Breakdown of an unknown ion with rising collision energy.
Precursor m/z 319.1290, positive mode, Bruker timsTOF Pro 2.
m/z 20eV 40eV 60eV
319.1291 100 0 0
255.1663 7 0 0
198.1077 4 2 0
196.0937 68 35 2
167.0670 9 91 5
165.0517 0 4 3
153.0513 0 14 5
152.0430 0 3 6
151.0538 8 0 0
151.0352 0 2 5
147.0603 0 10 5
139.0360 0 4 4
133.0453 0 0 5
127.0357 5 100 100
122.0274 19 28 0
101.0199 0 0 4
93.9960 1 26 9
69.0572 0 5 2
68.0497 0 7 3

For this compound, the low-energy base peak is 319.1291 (C14H21F2N2O2S+) and the high-energy base peak is 127.0357 (C7H5F2+).
Question: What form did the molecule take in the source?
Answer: [M+H]+
Question: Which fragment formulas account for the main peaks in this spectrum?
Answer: 196.0937 C11H12F2N+, 167.0670 C10H9F2+, 153.0513 C9H7F2+, 127.0357 C7H5F2+, 122.0274 C3H8NO2S+, 93.9960 CH4NO2S+
Question: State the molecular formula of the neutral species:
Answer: C14H20F2N2O2S
Question: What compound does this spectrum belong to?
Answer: 3-(2,5-difluorophenyl)-N-ethyl-N-methylpiperidine-1-sulfonamide
Question: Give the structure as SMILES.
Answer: CCN(C)S(=O)(=O)N1CCCC(c2cc(F)ccc2F)C1
